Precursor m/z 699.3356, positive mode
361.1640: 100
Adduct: [2M+Na]+
Formula: C19H22N4O2
Precursor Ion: C38H44N8NaO4+
Fragments: 361.1640 C19H22N4NaO2+
Rdbe: 11
Instrument: Bruker timsTOF Pro 2
Collision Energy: 20 eV
Ccs: 257.4
